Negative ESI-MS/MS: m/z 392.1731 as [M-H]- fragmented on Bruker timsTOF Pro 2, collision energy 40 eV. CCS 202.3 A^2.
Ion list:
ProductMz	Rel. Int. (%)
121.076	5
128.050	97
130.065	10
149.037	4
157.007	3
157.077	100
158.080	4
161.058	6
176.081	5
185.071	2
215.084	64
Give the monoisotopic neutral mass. 393.1801
Looking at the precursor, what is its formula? C21H22N5O3-
Which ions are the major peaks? 215.084 C12H11N2O2-, 157.077 C10H9N2-, 128.050 C9H6N-
m/z 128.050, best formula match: C9H6N-
The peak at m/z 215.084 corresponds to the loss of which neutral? C9H11N3O
Deduce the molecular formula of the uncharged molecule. C21H23N5O3
Ring/double-bond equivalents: 13
Please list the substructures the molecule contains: amide; lactam; benzene ring; pyridine; morpholine; pyrazole
SMILES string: CCN1C(=O)COC(C(=O)NCc2cnc3ccccc3c2)C1c1cnn(C)c1
